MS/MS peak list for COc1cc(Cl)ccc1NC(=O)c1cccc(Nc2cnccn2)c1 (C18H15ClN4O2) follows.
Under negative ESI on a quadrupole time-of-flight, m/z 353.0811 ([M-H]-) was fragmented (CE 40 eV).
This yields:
STRONG (>30%): 167.9862 [C7H3ClNO2-]; 337.0504 [C17H10ClN4O2-]
MEDIUM (5-30%): 169.0653; 294.0439; 319.0402 [C17H8ClN4O-]; 321.0553 [C17H10ClN4O-]
WEAK (<5%): 168.0576 [C10H6N3-]; 302.0809 [C17H10N4O2-]
